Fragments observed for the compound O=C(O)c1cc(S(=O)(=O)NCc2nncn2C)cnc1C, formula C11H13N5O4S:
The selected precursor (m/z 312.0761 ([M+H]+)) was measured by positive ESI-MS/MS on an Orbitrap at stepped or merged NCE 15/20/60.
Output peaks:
large [above 30% of base peak]	137.0470, 294.0659, 312.0764
medium [5-30%]	42.0338, 65.0384, 69.0445, 84.0554, 92.0493, 93.0571, 96.0555, 97.0507, 108.0442, 119.0364, 126.0548, 154.0497, 169.0370, 185.0381, 229.0282
small [below 5%]	111.0664, 211.0175
